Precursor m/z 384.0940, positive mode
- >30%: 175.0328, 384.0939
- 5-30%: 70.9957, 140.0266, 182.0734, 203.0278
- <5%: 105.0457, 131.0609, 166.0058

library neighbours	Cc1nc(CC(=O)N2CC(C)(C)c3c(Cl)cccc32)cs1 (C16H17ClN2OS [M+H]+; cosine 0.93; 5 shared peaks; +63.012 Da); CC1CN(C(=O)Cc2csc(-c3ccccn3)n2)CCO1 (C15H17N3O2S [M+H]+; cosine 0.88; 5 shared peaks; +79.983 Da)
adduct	[M+H]+
candidate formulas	C14H23Cl2F4NS (+0.7 ppm), C20H18ClN3OS (+2.1 ppm), C15H12F3N5O4 (+6.7 ppm), C15H20F3NO3S2 (+8.0 ppm); 151 CHNOPSFCl formulas within 10 ppm
formula	C20H18ClN3OS
fragments	203.0278 C10H7N2OS+; 182.0734 C10H13ClN+; 175.0328 C9H7N2S+; 140.0266 C7H7ClN+
groups	amide; benzene ring; pyridine; thiazole; aryl chloride
smiles	O=C(Cc1csc(-c2cccnc2)n1)N1CCCCc2cc(Cl)ccc21
instrument	Bruker timsTOF Pro 2
collision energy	20/40/60 eV combined
ccs	195.2
